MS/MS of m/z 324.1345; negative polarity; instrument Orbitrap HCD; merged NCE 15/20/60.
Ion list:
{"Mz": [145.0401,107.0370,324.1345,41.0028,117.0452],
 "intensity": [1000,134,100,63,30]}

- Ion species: [M-H]-
- Mass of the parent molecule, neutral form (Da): 325.1426
- Which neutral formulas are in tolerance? C10H23N5O5S (-0.7 ppm), C10H20F5N3O3 (-2.2 ppm), C18H19N3O3 (-2.7 ppm), C9H21FN7O3P (-3.0 ppm), C11H24FN5OS2 (+3.5 ppm); 20 CHNOPSFCl formulas within 5 ppm
- Formula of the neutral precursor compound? C18H19N3O3
- Key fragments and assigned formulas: 145.0401 C8H5N2O-, 107.0370 C6H5NO-, 41.0028 C2HO-
- Identify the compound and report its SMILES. c1cc(OCC)ccc1NC(=O)CC1Nc2ccccc2NC1=O
